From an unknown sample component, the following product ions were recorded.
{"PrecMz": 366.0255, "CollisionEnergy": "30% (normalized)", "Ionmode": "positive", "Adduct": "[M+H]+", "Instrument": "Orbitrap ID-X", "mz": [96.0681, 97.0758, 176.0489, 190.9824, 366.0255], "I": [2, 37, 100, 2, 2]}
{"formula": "C13H14Cl2FN3O2S", "smiles": "Cc1cnn(C)c1S(=O)(=O)NC(C)c1cc(F)c(Cl)cc1Cl", "name": "N-[1-(2,4-dichloro-5-fluorophenyl)ethyl]-1,4-dimethyl-1H-pyrazole-5-sulfonamide"}
